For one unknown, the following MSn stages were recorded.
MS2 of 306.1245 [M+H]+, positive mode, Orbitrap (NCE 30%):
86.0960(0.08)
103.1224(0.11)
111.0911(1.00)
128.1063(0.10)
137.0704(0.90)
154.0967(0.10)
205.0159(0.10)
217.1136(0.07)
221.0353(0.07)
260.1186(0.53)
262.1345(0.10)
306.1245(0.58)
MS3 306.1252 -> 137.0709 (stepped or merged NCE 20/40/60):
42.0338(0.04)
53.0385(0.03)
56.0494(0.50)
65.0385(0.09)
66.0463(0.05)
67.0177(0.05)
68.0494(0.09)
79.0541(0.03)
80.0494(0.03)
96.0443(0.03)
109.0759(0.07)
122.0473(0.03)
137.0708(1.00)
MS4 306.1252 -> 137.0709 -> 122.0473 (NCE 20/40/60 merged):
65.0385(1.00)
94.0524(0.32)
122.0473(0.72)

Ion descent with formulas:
C15H17FN3O3+ -(C8H8FNO2)-> C7H9N2O+ -(CH3)-> C6H6N2O+
{"formula": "C15H16FN3O3", "smiles": "Cc1nn(C)c(C)c1C(=O)NC(C(=O)O)c1ccccc1F", "name": "2-(2-fluorophenyl)-2-[(1,3,5-trimethyl-1H-pyrazol-4-yl)formamido]acetic acid"}
